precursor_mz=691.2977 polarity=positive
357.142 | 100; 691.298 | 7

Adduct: [2M+Na]+
Formula: C17H22N2O5
Fragments: 357.142 C17H22N2NaO5+
Instrument: Bruker timsTOF Pro 2
Collision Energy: 20 eV
Ccs: 262.7
